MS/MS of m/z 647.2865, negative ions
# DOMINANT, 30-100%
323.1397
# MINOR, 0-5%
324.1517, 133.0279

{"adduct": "[2M-H]-", "neutral_mass": "324.1474", "formula": "C19H20N2O3", "fragments": "323.1397 C19H19N2O3-", "name": "4-[2-(3-hydroxyphenyl)acetyl]-3-(2-methylphenyl)piperazin-2-one", "smiles": "Cc1ccccc1C1C(=O)NCCN1C(=O)Cc1cccc(O)c1", "instrument": "Bruker timsTOF Pro 2", "collision_energy": "20 eV", "ccs": "246.5"}
